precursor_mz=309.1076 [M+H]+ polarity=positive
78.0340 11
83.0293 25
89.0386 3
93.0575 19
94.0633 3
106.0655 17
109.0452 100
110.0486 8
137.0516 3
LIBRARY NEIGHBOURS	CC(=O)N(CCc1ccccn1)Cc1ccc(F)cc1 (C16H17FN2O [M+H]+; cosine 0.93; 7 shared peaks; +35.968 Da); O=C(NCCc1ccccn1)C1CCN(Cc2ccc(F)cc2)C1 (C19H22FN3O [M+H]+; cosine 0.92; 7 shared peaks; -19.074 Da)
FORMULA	C15H17FN2O2S
SMILES	S(=O)(=O)(c1ccc(F)c(C)c1)N(C)CCc1ccccn1
INSTRUMENT	Bruker timsTOF Pro 2
COLLISION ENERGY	60 eV
CCS	166.6
